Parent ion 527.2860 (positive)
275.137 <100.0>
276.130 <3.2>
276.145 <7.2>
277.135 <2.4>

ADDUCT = [2M+Na]+
FORMULA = C13H20N2O3
FRAGMENTS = 275.137 C13H20N2NaO3+
INSTRUMENT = Bruker timsTOF Pro 2
COLLISION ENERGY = 20 eV
CCS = 232.9
